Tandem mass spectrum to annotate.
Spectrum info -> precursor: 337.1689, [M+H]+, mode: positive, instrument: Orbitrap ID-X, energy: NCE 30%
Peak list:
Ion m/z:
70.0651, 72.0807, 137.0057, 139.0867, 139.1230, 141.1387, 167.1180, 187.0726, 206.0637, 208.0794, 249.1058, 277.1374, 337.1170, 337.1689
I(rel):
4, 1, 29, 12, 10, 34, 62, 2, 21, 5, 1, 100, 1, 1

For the [M+H]+ case the neutral comes to 337.1689 - 1.0073 = 336.1616 Da.
19 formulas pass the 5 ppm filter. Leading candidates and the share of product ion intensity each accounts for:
C16H24N4O2S -1.1 ppm, 99%
C10H23F3N4O5 -1.3 ppm, 44%
C13H22F2N4O4 +2.1 ppm, 44%
C18H25ClN2O2 +3.5 ppm, 44%
C9H21FN10OS +3.5 ppm, 64%
The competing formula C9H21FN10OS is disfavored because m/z 277.1374, explained by C16H24N4O2S as C15H21N2OS+, is not a subformula ion of it.
Formula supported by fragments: C16H24N4O2S, -1.1 ppm, RDBE 7.
Fragment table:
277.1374 C15H21N2OS+, loss of CH4N2O
208.0794 C11H14NOS+, loss of C5H11N3O
206.0637 C11H12NOS+, loss of C5H13N3O
167.1180 C9H15N2O+, loss of C7H10N2OS
141.1387 C8H17N2+, loss of C8H8N2O2S
139.1230 C8H15N2+, loss of C8H10N2O2S
139.0867 C7H11N2O+, loss of C9H14N2OS
137.0057 C7H5OS+, loss of C9H20N4O
70.0651 C4H8N+, loss of C12H17N3O2S; pyrrolinium (proline/pyrrolidine immonium)
Result: (3-{[1,3'-bipyrrolidin]-1'-yl}-3-oxo-1-(thiophen-2-yl)propyl)urea | C16H24N4O2S | NC(=O)NC(CC(=O)N1CCC(N2CCCC2)C1)c1cccs1
Without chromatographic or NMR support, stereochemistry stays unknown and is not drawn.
